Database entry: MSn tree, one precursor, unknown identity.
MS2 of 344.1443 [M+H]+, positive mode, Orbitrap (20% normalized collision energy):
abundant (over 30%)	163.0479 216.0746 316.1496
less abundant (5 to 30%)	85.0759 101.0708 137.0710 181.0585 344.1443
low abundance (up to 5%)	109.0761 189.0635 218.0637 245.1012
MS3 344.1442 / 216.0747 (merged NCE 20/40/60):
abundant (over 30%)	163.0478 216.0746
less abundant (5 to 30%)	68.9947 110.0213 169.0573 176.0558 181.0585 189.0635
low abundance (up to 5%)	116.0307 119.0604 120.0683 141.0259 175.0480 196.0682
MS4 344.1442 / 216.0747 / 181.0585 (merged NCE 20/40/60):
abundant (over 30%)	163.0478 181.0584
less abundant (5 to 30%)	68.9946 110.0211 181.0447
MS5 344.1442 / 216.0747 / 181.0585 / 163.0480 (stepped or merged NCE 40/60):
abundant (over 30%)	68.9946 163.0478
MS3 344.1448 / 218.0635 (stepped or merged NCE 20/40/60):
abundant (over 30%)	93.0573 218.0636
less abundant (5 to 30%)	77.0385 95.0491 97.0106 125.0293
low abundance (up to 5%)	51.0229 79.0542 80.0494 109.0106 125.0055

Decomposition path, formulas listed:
C13H17F3N7O+, minus C6H10N2O gives C7H7F3N5+
1. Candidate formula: C13H16F3N7O
2. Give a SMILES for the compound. Cn1nc(Cn2cc(CN3CCNC(=O)C3)nn2)cc1C(F)(F)F
